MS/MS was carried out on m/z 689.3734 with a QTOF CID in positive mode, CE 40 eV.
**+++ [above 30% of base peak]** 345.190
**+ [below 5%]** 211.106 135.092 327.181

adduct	[2M+H]+
formula	C16H23F3N4O
smiles	O=C(NCc1[nH]nc2c1CCCC2)C1CCCN(CC(F)(F)F)C1
